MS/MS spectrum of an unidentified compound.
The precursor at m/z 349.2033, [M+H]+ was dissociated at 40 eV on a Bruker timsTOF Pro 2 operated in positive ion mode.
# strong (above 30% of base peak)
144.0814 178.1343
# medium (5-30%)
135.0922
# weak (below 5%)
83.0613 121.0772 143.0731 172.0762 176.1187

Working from [M+H]+: M = 349.2033 - 1.0073 = 348.1960 Da.
Taking C21H24N4O from the 32 candidates at 10 ppm (+2.9 ppm error, RDBE 12).
Fragment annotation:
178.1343 C10H16N3+, loss of C11H9NO
144.0814 C10H10N+, loss of C11H15N3O
135.0922 C8H11N2+, loss of C13H14N2O
Substructure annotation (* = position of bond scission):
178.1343 *N1CCN(c2cnccc2C)CC1
144.0814 *Cc1c[nH]c2c(C)cccc12
Result: 2-(7-methyl-1H-indol-3-yl)-1-[4-(4-methylpyridin-3-yl)piperazin-1-yl]ethan-1-one | C21H24N4O | Cc1ccncc1N1CCN(C(=O)Cc2c[nH]c3c(C)cccc23)CC1
